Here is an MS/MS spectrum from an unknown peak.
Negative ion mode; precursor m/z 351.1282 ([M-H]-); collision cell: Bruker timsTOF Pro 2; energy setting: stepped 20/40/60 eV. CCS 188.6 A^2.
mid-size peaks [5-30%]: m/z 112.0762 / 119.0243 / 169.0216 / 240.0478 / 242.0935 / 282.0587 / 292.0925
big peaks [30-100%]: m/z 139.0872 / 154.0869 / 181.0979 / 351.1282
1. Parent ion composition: C16H17F2N4O3-
2. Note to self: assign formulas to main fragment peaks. 292.0925 C14H12F2N3O2-, 242.0935 C13H12N3O2-, 112.0762 C6H10NO-
3. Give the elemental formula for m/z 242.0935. C13H12N3O2-
4. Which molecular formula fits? C16H18F2N4O3
5. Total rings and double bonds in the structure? 9
6. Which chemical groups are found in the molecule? amide; pyridine
7. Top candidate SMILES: CC(=O)NC(c1nc(-c2ccnc(OC(F)F)c2)no1)C1CCCC1
